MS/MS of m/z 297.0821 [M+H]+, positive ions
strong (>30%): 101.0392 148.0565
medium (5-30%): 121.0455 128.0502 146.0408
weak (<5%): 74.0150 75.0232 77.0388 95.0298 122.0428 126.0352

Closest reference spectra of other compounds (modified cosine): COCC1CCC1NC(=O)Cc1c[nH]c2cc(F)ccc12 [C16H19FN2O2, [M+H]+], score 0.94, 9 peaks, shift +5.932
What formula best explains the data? C12H13FN4O2S
What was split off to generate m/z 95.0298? C6H10N4O2S
Annotated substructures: sulfonamide; benzene ring; aryl fluoride
What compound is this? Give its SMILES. O=S(=O)(NCc1cn(-c2ccc(F)cc2)nn1)C1CC1
MS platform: Bruker timsTOF Pro 2
Collision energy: 40 eV
Collision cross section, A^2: 165.2
